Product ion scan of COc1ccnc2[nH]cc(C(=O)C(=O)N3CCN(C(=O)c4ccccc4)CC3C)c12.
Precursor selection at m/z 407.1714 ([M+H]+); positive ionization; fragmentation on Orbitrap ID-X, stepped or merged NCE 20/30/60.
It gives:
> 30 %: m/z 175.0504 [C9H7N2O2+]
5–30 %: m/z 105.0334 [C7H5O+]
≤ 5 %: m/z 117.0445 [C7H5N2+], 145.0396 [C8H5N2O+], 178.0376, 193.0611, 231.1135 [C13H15N2O2+], 407.1725 [C22H23N4O4+]
